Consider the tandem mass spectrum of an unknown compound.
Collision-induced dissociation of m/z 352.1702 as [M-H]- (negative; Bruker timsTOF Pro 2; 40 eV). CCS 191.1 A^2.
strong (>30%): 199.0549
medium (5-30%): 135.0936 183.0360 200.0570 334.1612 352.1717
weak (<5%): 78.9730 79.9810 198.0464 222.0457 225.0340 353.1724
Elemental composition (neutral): C17H27N3O3S. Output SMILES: Cc1cc(S(N)(=O)=O)cc(NC(=O)CN(C)C2CCCCC2)c1C. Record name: 2-[cyclohexyl(methyl)amino]-N-(2,3-dimethyl-5-sulfamoylphenyl)acetamide.
